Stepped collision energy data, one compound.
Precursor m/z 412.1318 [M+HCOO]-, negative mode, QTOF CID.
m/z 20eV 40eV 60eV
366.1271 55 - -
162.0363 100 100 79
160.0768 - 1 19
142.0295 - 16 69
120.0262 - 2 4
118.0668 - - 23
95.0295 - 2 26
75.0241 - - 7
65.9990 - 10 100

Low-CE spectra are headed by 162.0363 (C9H5FNO-); high-CE spectra are headed by 65.9990 (C3NO-).
{"fragments": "366.1271 C20H17FN3O3-, 162.0363 C9H5FNO-, 160.0768 C10H10NO-, 142.0295 C9H4NO-, 95.0295 C6H4F-, 65.9990 C3NO-", "formula": "C20H18FN3O3", "smiles": "c1(C(=O)NC(C)c2cccc(NC(C)=O)c2)cc(-c2ccccc2F)on1", "name": "N-[1-(3-acetamidophenyl)ethyl]-5-(2-fluorophenyl)-1,2-oxazole-3-carboxamide"}
